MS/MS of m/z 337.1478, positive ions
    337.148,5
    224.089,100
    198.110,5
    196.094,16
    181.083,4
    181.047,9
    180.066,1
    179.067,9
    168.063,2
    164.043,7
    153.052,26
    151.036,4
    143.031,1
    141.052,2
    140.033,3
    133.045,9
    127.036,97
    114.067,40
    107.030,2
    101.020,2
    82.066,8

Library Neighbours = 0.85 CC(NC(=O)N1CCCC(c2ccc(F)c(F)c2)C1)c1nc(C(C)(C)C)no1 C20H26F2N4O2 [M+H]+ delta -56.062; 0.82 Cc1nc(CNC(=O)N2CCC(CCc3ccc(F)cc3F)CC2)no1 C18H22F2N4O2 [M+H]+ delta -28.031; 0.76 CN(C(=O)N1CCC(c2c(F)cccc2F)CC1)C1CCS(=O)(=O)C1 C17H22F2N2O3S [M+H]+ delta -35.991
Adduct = [M+H]+
Formula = C16H18F2N4O2
Precursor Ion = C16H19F2N4O2+
Fragments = 224.089 C12H12F2NO+, 127.036 C7H5F2+, 114.067 C4H8N3O+
Smiles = Cc1nc(CNC(=O)N2CCCCC2c2ccc(F)cc2F)no1
Name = 2-(2,4-difluorophenyl)-N-[(5-methyl-1,2,4-oxadiazol-3-yl)methyl]piperidine-1-carboxamide
Instrument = Bruker timsTOF Pro 2
Collision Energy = stepped 20/40/60 eV
Ccs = 174.0
